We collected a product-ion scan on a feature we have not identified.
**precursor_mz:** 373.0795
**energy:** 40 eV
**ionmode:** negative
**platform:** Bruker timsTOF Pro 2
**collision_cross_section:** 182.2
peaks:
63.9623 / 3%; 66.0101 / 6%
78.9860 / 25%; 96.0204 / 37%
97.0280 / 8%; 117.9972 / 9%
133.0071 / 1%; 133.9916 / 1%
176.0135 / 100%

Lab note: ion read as [M-H]-, so M = 373.0795 + 1.0073 = 374.0868 Da.
A 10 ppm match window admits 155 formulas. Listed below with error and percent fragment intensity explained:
C17H18N4O2S2 -0.9 ppm, 100%
C11H17F3N4O5S -1.1 ppm, 100%
C14H16F2N4O4S +2.0 ppm, 100%
C12H21F2N2O5PS -2.4 ppm, 100%
Fragment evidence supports C14H16F2N4O4S and C17H18N4O2S2 equally; accepted formula C14H16F2N4O4S at +2.0 ppm with RDBE 8.
Assigned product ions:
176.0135 C4H6N3O3S-, loss of C10H9F2NO
96.0204 C3H2N3O-, loss of C11H13F2NO3S
78.9860 CH3O2S-, loss of C13H12F2N4O2
66.0101 C2N3-, loss of C12H15F2NO4S
Fragment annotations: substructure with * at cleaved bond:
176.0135 *Nc1nc(CS(C)(=O)=O)no1
96.0204 *Cc1noc(N*)n1
78.9860 *S(C)(=O)=O
Pretty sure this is CC(CNC(=O)Nc1nc(CS(C)(=O)=O)no1)c1ccc(F)cc1F - formula checks out as C14H16F2N4O4S.
Stereochemical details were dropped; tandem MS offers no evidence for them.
